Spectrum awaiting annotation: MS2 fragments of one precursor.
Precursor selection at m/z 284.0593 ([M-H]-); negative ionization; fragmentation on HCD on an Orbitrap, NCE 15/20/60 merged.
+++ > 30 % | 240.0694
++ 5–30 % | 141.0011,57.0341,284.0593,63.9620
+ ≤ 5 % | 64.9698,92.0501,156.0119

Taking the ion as [M-H]-, the neutral mass is 284.0593 + 1.0073 = 285.0666 Da.
Only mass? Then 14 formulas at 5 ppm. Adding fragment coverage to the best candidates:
C14H12N3O2P -0.5 ppm, 82%
C10H17F2NO2S2 -1.1 ppm, 100%
C12H15NO5S -1.8 ppm, 100%
C10H9F2N5O3 -2.7 ppm, 84%
Result: C12H15NO5S (-1.8 ppm, RDBE 6). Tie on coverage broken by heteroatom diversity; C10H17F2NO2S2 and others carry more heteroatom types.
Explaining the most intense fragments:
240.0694 C11H14NO3S-, loss of carbon dioxide (CO2)
141.0011 C6H5O2S-, loss of C6H9NO3
64.9698 HO2S-, loss of C12H13NO3
63.9620 O2S-, loss of C12H14NO3
57.0341 C3H5O-, loss of C9H9NO4S
Observed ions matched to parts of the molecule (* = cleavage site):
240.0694 *CC1COCCN1S(=O)(=O)c1ccccc1
141.0011 *S(=O)(=O)c1ccccc1
57.0341 *CCOC*
The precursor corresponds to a C12H15NO5S species with structure O=C(O)CC1COCCN1S(=O)(=O)c1ccccc1.
